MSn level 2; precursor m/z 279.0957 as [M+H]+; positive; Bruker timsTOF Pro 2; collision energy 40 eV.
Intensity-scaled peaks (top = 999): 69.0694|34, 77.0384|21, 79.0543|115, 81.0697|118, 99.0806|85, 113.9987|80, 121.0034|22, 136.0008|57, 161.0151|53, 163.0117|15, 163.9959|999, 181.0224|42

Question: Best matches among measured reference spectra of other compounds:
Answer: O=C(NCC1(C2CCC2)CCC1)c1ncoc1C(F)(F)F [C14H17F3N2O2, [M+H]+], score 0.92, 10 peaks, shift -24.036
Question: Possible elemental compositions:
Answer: C11H13F3N2O3 (+2.1 ppm), C7H12F2N8S (+3.8 ppm), C9H18N4O2S2 (+4.7 ppm), C14H12F2N2O2 (+6.3 ppm); 33 CHNOPSFCl formulas within 10 ppm
Question: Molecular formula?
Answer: C11H13F3N2O3
Question: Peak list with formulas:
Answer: 163.9959 C5HF3NO2+, 81.0697 C6H9+, 79.0543 C6H7+
Question: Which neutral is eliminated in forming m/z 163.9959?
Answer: C6H13NO
Question: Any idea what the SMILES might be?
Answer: O=C(NCC1(CCO)CC1)c1ncoc1C(F)(F)F
